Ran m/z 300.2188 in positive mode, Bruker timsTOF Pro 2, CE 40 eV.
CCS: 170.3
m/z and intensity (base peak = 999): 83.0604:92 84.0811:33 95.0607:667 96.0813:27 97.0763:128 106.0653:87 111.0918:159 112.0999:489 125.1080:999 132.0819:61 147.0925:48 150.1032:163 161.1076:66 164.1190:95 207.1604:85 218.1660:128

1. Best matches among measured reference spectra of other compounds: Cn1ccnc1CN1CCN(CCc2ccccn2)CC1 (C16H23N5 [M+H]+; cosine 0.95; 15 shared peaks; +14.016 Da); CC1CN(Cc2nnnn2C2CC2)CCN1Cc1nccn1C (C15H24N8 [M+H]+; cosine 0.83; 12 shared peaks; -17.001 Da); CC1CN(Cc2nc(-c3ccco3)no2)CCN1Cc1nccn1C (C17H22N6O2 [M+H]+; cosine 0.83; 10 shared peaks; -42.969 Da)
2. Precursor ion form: [M+H]+
3. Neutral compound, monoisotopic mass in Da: 299.2110
4. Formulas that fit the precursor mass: C17H25N5 (+1.8 ppm), C14H26FN5O (-2.1 ppm), C16H30ClN3 (-4.4 ppm), C11H27F2N5O2 (-5.9 ppm), C14H29N5S (-9.5 ppm); 6 CHNOPSFCl formulas within 10 ppm
5. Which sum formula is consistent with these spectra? C17H25N5
6. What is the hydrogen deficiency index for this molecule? 8
7. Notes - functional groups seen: tertiary amine; pyridine; piperazine; imidazole
8. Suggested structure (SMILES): CC1CN(CCc2ccccn2)CCN1Cc1nccn1C
